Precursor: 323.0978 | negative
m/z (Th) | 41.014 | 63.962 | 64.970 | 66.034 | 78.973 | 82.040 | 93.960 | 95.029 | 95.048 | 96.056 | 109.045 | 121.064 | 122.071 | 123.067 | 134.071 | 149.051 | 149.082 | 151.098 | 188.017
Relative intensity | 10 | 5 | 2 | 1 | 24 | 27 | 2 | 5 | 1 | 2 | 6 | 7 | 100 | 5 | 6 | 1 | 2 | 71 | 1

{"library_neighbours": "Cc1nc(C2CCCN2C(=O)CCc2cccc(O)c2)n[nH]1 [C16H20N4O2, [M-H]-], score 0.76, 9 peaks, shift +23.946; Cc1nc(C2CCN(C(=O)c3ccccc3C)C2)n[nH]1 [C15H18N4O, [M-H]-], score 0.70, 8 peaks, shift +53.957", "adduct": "[M-H]-", "formula": "C14H17FN4O2S", "smiles": "Cc1nc(C2CCCN2S(=O)(=O)Cc2cccc(F)c2)n[nH]1", "name": "3-{1-[(3-FLUOROPHENYL)METHANESULFONYL]PYRROLIDIN-2-YL}-5-METHYL-4H-1,2,4-TRIAZOLE", "instrument": "Orbitrap ID-X", "collision_energy": "60% (normalized)"}
